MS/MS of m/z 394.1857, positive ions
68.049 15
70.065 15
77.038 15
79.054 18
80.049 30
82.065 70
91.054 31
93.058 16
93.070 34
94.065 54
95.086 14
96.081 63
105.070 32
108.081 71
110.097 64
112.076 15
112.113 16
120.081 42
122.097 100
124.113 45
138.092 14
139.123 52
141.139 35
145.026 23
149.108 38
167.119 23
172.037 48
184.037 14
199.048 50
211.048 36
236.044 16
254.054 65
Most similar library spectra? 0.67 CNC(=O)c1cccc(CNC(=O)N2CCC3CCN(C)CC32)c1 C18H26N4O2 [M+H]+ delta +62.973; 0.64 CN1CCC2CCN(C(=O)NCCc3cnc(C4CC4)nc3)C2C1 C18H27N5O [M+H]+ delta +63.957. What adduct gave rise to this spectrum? [M+H]+. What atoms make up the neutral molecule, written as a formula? C19H22F3N5O. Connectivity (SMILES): C1CN(C(=O)Nc2cnn(-c3ccc(C(F)(F)F)cc3)c2)CCC2CNCC12. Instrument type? Bruker timsTOF Pro 2. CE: 60 eV. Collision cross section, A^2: 201.6.
